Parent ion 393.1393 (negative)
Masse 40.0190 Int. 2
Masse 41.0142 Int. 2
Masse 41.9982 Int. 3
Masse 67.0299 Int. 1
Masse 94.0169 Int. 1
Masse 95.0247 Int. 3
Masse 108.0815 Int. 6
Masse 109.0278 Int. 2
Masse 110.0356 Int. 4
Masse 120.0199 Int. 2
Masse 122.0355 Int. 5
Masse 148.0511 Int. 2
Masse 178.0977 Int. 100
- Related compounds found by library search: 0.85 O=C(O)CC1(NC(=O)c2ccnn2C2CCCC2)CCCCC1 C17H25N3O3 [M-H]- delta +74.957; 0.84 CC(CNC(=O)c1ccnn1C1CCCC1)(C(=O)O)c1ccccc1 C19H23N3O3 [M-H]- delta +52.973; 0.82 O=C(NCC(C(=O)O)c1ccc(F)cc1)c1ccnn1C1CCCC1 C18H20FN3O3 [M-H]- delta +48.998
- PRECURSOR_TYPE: [M-H]-
- What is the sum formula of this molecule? C18H23FN4O3S
- Annotate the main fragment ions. 178.0977 C9H12N3O-, 122.0355 C5H4N3O-, 110.0356 C4H4N3O-
- Identify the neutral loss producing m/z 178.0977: C9H10FNO2S
- SMILES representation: Cc1cc(S(=O)(=O)NCCOc2cc(N3CCCCC3)ncn2)ccc1F
- Which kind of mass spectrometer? Orbitrap ID-X, MSn scans merged into one pseudo-MS2
- Which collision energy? NCE 15/20/40/60 merged
